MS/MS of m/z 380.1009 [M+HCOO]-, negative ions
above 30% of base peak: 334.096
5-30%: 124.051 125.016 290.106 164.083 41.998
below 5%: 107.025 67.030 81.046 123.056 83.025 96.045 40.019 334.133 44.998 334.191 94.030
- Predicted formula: C16H18ClN3O3
- Best-matching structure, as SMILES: CC(C)(Cc1ccccc1Cl)NC(=O)Cn1ccc(C(=O)O)n1
- Instrument: Orbitrap ID-X, MSn scans merged into one pseudo-MS2
- Which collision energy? merged NCE 15/20/40/60
